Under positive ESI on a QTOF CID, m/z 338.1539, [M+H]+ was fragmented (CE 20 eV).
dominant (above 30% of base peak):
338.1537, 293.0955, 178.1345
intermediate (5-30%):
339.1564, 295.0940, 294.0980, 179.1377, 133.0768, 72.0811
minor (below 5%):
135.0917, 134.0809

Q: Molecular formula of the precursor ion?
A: C16H24N3O3S+
Q: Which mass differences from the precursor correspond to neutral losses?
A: C2H7N (dimethylamine or ethylamine) to 293.0955
Q: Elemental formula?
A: C16H23N3O3S
Q: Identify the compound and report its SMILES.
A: Cc1cc(S(=O)(=O)N(CCN(C)C)Cc2ccccn2)c(C)o1
Q: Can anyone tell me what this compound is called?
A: N-[2-(dimethylamino)ethyl]-2,5-dimethyl-N-[(pyridin-2-yl)methyl]furan-3-sulfonamide
